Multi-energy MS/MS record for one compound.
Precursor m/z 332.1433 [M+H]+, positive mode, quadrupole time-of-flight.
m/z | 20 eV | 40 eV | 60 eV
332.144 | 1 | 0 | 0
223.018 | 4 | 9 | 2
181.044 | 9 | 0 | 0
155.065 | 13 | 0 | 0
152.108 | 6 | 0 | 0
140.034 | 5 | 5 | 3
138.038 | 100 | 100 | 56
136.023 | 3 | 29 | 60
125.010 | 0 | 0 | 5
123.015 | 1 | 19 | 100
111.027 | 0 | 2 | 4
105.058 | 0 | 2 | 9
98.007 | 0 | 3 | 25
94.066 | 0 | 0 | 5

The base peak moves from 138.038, C7H8NS+, at the lowest energy to 123.015, C6H5NS+, at the highest.
FRAGMENTS	155.065 C7H11N2S+, 138.038 C7H8NS+, 136.023 C7H6NS+, 123.015 C6H5NS+, 98.007 C4H4NS+
FORMULA	C17H21N3O2S
SMILES	O(CCNC(=O)NC(c1nccs1)C1CC1)c1cccc(C)c1
